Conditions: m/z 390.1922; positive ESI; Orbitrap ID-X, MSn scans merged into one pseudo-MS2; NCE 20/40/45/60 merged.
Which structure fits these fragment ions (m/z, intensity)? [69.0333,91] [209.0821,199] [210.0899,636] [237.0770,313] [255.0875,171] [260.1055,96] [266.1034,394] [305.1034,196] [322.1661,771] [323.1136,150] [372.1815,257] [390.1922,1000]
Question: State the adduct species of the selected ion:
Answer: [M+H]+
Question: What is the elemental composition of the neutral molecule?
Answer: C22H23N5O2
Question: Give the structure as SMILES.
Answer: CC1(C)CN(C(=O)c2ccc(-c3cccc4nc(NC(=O)C5CC5)nn34)cc2)C1
Question: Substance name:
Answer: Solcitinib
